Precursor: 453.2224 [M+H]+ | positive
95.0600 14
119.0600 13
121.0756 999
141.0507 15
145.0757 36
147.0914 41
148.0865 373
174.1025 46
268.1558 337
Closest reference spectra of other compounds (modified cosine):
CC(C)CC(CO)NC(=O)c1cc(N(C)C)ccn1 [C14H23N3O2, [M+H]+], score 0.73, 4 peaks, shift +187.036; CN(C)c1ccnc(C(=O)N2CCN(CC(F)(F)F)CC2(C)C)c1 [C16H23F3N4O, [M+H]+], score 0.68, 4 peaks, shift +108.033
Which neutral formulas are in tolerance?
C22H32N2O8 (-1.6 ppm), C24H26F2N6O (+3.3 ppm), C21H36ClF2N2O2P (-4.4 ppm); 82 CHNOPSFCl formulas within 5 ppm
Based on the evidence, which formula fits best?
C24H26F2N6O
SMILES:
CC(NC(=O)CCc1ccc(F)c(F)c1)c1cncc(N2CCN(c3ccccn3)CC2)n1
Instrument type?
Orbitrap ID-X
Energy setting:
NCE 45
